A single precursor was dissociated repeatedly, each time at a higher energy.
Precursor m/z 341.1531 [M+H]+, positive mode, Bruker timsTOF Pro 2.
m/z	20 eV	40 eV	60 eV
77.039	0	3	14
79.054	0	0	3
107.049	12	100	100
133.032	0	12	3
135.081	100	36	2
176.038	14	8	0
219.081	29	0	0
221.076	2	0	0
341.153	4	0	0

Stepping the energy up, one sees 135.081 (C9H11O+) lose its lead to 107.049 (C7H7O+).
Major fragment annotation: 176.038 C6H10NO3S+, 135.081 C9H11O+, 133.032 C5H9O2S+, 107.049 C7H7O+, 77.039 C6H5+
Neutral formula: C16H24N2O4S
Structure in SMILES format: CCOc1ccc(CN(C)C(=O)NCC2CCS(=O)(=O)C2)cc1
Record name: 3-[(1,1-dioxo-1lambda6-thiolan-3-yl)methyl]-1-[(4-ethoxyphenyl)methyl]-1-methylurea
